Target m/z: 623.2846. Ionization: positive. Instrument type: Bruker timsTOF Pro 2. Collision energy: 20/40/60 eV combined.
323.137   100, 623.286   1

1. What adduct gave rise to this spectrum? [2M+Na]+
2. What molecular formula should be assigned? C17H20N2O3
3. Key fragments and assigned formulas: 323.137 C17H20N2NaO3+
